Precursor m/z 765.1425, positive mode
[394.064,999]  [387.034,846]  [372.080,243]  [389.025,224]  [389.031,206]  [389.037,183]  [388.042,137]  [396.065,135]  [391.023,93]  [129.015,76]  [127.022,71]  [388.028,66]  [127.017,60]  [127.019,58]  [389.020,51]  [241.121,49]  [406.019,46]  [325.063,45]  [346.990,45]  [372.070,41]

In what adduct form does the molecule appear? [2M+Na]+. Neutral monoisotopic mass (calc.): 371.0762. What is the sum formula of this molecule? C18H17N3O2S2. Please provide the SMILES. Cc1cccc(NC(=O)Cc2nc3sc4c(c3c(=O)[nH]2)CCCS4)c1. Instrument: Bruker timsTOF Pro 2. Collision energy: 40 eV. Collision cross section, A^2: 260.0.
